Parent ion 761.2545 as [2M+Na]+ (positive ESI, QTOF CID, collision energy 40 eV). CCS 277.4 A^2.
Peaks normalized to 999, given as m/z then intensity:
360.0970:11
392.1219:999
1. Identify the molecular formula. C19H19N3O5
